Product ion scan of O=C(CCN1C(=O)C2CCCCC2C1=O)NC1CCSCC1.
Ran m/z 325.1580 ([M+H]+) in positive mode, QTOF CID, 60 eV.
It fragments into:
x=67.0538 y=14
x=79.0538 y=19
x=81.0694 y=100
x=93.0695 y=17
x=95.0491 y=44
x=95.0856 y=39
x=101.0419 y=26
x=108.0807 y=40
x=109.0646 y=24
x=110.0963 y=27
x=154.0864 y=72
x=166.0871 y=33
Ion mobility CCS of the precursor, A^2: 183.4
